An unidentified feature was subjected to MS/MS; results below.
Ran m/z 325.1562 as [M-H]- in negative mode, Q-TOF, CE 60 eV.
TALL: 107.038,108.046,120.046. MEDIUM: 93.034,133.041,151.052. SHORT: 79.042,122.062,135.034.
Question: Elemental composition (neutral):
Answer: C19H22N2O3
Question: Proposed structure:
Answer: Cc1cc(=O)c(C(=O)NCc2cccc(OC3CCCC3)c2)c[nH]1
